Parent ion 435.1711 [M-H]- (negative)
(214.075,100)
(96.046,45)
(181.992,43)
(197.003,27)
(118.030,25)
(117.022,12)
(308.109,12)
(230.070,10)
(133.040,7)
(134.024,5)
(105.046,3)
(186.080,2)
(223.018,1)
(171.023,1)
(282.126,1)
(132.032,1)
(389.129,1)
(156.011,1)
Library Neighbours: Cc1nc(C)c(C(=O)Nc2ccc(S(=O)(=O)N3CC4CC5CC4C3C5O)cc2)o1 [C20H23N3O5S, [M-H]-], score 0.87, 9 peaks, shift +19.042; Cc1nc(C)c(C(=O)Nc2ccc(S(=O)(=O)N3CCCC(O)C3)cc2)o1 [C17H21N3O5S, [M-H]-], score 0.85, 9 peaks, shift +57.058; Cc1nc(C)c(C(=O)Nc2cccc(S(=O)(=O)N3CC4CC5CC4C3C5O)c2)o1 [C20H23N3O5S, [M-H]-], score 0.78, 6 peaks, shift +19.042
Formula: C20H28N4O5S
Fragments: 197.003 C7H5N2O3S-; 181.992 C7H4NO3S-; 96.046 C5H6NO-
Rdbe: 9
Smiles: CCC(CO)N1CCN(S(=O)(=O)c2ccc(NC(=O)c3oc(C)nc3C)cc2)CC1
Instrument: Bruker timsTOF Pro 2
Collision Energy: 60 eV
Ccs: 204.1
